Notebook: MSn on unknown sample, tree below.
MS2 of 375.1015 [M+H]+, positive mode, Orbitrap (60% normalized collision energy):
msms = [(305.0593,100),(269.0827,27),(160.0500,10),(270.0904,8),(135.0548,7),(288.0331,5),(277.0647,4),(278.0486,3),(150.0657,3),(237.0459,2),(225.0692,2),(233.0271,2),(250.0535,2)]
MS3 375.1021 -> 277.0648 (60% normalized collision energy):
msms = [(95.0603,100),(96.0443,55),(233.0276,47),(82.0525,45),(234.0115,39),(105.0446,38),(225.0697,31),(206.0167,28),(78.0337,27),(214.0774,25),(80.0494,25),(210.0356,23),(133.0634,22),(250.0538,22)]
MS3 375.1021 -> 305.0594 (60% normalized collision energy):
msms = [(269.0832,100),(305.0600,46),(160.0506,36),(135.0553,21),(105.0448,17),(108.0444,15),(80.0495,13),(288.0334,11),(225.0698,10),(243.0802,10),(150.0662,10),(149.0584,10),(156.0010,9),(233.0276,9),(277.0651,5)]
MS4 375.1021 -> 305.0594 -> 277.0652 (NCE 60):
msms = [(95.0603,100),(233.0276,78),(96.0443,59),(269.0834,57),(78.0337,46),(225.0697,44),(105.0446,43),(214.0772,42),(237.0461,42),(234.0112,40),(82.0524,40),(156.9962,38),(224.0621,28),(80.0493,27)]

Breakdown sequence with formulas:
C18H17ClFN4O2+ -(C5H6O2)-> C13H11ClFN4+
C18H17ClFN4O2+ -(CH7FO2)-> C17H10ClN4+
{"formula": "C18H16ClFN4O2", "smiles": "c1cc(Nc2ncnc3cc(OC4CCOC4)c(N)cc23)cc(Cl)c1F"}
